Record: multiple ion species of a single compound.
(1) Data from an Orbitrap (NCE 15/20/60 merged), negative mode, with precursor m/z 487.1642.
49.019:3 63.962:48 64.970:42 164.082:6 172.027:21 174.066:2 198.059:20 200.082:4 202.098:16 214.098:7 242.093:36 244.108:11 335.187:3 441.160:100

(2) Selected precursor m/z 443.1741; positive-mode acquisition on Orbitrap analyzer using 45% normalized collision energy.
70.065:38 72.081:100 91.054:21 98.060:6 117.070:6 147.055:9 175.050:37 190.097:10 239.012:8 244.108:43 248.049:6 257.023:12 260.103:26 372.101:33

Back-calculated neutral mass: 442.1660 from 487.1642 as [M+HCOO]-, 442.1668 from 443.1741 as [M+H]+.
Elemental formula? C22H26N4O4S. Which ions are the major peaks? from the [M+HCOO]- precursor, 441.160 C22H25N4O4S-; 242.093 C13H12N3O2-; 198.059 C9H12NO2S-; 64.970 HO2S-; 63.962 O2S-. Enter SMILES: Cc1oc(-c2[nH]ncc2C(=O)N2CCCC2)cc1S(=O)(=O)NCCCc1ccccc1. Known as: 2-METHYL-N-(3-PHENYLPROPYL)-5-[4-(PYRROLIDINE-1-CARBONYL)-1H-PYRAZOL-5-YL]FURAN-3-SULFONAMIDE.
